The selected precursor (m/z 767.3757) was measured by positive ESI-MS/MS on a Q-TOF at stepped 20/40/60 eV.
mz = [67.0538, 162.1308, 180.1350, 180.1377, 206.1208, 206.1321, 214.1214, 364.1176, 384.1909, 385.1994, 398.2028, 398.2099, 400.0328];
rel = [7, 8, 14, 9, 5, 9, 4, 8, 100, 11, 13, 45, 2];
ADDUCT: [2M+H]+
FORMULA: C21H25N3O4
FRAGMENTS: 384.1909 C21H26N3O4+, 180.1377 C11H18NO+, 67.0538 C5H7+
RDBE: 11
SMILES: Cc1cc(C(=O)Nc2ccc3c(c2)NC(=O)C(C)O3)c(C)n1C1CCCOC1
